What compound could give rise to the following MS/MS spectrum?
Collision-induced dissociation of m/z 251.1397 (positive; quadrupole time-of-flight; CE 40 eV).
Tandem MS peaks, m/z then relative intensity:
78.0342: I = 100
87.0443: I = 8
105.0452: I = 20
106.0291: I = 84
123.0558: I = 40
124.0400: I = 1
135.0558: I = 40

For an [M+H]+ ion, the uncharged species has mass 251.1397 - 1.0073 = 250.1324 Da.
Candidates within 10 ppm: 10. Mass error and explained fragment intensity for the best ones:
C13H18N2O3 +2.7 ppm, 100%
C11H23O4P -3.9 ppm, 3%
C12H23ClO3 -4.6 ppm, 3%
C11H15FN6 -7.2 ppm, 41%
Flag: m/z 87.0443 has no C11H15FN6-derived formula; C13H18N2O3 gives C4H7O2+.
The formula C13H18N2O3 best accounts for the observed fragments, at +2.7 ppm and RDBE 6.
Peak-by-peak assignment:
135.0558 C7H7N2O+, loss of C6H12O2
123.0558 C6H7N2O+, loss of C7H12O2
106.0291 C6H4NO+, loss of C7H15NO2
105.0452 C6H5N2+, loss of C7H14O3
87.0443 C4H7O2+, loss of C9H12N2O
78.0342 C5H4N+, loss of C8H15NO3
Identification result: methyl 3-[N-(propan-2-yl)-1-(pyridin-2-yl)formamido]propanoate (C13H18N2O3) with SMILES COC(=O)CCN(C(=O)c1ccccn1)C(C)C.
